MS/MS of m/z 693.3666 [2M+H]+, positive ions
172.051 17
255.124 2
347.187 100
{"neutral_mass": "346.1794", "formula": "C21H22N4O", "precursor_ion": "C42H45N8O2+", "fragments": "347.187 C21H23N4O+; 172.051 C9H6N3O+", "smiles": "c1(C(=O)N2CCC(c3ccccc3C)CC2)cccc(-n2cncn2)c1", "instrument": "Bruker timsTOF Pro 2", "collision_energy": "stepped 20/40/60 eV", "ccs": "278.0"}
